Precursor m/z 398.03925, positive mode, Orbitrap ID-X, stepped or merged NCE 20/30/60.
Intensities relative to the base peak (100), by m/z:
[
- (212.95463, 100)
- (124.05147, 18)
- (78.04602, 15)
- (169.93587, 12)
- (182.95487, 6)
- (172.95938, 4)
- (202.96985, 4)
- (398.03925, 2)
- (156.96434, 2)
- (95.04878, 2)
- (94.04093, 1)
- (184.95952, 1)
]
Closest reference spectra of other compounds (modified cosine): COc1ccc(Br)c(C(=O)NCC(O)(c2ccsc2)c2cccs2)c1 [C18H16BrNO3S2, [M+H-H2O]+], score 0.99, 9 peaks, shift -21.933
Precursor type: [M+H-H2O]+
Top-ranked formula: C20H18BrNO4
Double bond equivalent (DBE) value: 12
Please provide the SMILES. COc1ccc(Br)c(C(=O)NCC(O)c2ccc(-c3ccco3)cc2)c1
